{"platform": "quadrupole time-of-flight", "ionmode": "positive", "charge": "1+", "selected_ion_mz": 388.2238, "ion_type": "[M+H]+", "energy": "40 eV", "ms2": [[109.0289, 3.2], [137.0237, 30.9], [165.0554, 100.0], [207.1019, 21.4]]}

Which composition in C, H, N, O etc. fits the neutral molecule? C21H29N3O4
Report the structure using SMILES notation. CCCOc1ccc(C(=O)N2CCOC(Cn3cc(C)cn3)C2)cc1OCC
